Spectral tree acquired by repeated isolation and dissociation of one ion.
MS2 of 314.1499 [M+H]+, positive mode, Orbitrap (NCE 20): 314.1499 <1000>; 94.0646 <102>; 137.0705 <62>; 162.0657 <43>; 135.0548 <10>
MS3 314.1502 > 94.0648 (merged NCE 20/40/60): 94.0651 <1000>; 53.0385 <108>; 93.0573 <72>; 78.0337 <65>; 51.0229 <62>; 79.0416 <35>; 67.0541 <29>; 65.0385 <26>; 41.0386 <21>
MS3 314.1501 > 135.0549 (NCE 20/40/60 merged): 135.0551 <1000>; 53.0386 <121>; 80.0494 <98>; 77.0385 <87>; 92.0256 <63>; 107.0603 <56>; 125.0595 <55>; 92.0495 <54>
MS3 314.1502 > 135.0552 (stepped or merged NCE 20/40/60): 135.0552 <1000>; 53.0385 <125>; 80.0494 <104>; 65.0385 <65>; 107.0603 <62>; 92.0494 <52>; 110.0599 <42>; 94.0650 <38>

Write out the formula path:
C17H20N3O3+ -(C11H12N2O3)-> C6H8N+
C17H20N3O3+ -(C10H13NO2)-> C7H7N2O+
C17H20N3O3+ -(C10H13NO2)-> C7H7N2O+
formula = C17H19N3O3
smiles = CCOc1ccc(C=NNC(=O)c2ccc(C)nc2)cc1OC
